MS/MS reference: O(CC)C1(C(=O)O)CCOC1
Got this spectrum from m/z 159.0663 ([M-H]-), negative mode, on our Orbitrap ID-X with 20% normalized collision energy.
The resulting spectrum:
# major
159.0660 [C7H11O4-]
# moderate
57.0341 [C3H5O-]	45.0341 [C2H5O-]	43.0185 [C2H3O-]	41.0028 [C2HO-]
